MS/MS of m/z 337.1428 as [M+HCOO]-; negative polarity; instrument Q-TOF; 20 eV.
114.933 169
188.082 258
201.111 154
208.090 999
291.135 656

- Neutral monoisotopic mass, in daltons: 292.1448
- Formulas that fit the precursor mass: C13H17FN6O (-0.7 ppm), C18H19F3 (+2.4 ppm), C15H26ClFS (+6.2 ppm), C13H20N6S (-8.3 ppm), C17H21FO3 (-9.8 ppm); 25 CHNOPSFCl formulas within 10 ppm
- Composition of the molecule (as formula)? C13H17FN6O
- Identify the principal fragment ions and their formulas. 291.135 C13H16FN6O-, 208.090 C10H11FN3O-, 188.082 C10H10N3O-
- Neutral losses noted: CH2O2 (formic acid from the adduct) to 291.135
- Which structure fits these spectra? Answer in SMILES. CCc1ncnc(N2CCC(O)(Cn3ccnn3)C2)c1F
